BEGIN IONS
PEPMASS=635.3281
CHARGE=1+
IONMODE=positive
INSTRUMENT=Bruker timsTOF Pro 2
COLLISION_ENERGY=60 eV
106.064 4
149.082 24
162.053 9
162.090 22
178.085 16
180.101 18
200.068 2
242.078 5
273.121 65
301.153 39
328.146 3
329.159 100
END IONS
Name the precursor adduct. [2M+Na]+
Chemical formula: C15H22N4O3
Which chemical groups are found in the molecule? carboxylic acid, amide, piperidine
Any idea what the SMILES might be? O=C(O)CCC1CCCCN1C(=O)Cn1cc(C2CC2)nn1
